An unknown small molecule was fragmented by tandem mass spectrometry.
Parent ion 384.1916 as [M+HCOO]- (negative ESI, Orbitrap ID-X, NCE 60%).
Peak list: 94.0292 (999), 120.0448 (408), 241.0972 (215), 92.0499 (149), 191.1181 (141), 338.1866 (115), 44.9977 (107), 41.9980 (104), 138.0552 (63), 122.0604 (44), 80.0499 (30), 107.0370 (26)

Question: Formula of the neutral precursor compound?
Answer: C20H25N3O2
Question: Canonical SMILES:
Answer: CCc1ccc(NC(=O)c2ccc(=O)n(CCN3CCCC3)c2)cc1
Question: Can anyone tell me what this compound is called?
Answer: N-(4-ETHYLPHENYL)-6-OXO-1-[2-(PYRROLIDIN-1-YL)ETHYL]-1,6-DIHYDROPYRIDINE-3-CARBOXAMIDE
